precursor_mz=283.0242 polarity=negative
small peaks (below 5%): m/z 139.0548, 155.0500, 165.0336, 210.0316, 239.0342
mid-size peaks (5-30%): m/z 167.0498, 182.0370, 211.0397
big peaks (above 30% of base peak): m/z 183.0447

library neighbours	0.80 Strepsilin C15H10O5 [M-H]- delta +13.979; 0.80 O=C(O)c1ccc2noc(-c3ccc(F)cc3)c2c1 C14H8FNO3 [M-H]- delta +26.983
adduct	[M-H]-
neutral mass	284.0321
formula	C15H8O6
fragments	239.0342 C14H7O4-; 211.0397 C13H7O3-; 183.0447 C12H7O2-; 182.0370 C12H6O2-; 167.0498 C12H7O-
neutral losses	CO2 (carbon dioxide) to 239.0342
rdbe	12
class	Anthracenecarboxylic acids and derivatives
np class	Polyketides / Polycyclic aromatic polyketides
smiles	O=C(O)c1cc(O)c2c(c1)C(=O)c1cccc(O)c1C2=O
name	Rhein
reported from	Rheum palmatum, Rheum australe and others
instrument	Orbitrap ID-X
collision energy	NCE 60
